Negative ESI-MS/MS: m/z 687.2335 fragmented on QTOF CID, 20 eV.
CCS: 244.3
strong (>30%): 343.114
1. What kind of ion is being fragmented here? [2M-H]-
2. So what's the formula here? C15H21FN2O4S
